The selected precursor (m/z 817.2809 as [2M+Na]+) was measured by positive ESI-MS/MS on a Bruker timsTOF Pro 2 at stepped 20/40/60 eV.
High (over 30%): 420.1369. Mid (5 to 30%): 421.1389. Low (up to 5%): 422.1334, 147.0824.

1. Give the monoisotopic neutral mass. 397.1460
2. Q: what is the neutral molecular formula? C21H23N3O3S
3. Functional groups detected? sulfonamide, benzene ring, pyrazole
4. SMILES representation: CC(NS(=O)(=O)CCc1ccc2c(c1)CCO2)c1cccc(-n2cccn2)c1
